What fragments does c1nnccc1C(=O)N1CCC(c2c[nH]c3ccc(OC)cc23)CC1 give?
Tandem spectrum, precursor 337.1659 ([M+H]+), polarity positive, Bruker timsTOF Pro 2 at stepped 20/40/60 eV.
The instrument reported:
81.045|10,
82.029|4,
82.065|4,
107.024|14,
109.040|19,
148.076|5,
160.075|7,
173.083|4,
174.091|14,
190.098|8,
229.134|8,
337.166|100
